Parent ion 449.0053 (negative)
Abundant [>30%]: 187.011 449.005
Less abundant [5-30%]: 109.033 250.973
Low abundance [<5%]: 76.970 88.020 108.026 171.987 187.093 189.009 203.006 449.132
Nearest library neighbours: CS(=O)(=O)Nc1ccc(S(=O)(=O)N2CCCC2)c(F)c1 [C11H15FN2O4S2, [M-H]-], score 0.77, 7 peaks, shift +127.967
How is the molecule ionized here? [M-H]-
MONOISOTOPIC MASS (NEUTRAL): 450.0122
What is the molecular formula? C16H16ClFN2O6S2
What's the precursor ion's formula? C16H15ClFN2O6S2-
Major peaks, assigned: 108.026 C6H3FN-
Annotated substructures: aniline nitrogen, sulfonamide, benzene ring, aryl fluoride, aryl chloride
Propose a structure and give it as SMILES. c1cc(NS(C)(=O)=O)cc(F)c1S(=O)(=O)Nc1cc2c(cc1Cl)OCCCO2
Instrument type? Bruker timsTOF Pro 2
Which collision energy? stepped 20/40/60 eV
Collision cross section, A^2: 183.1
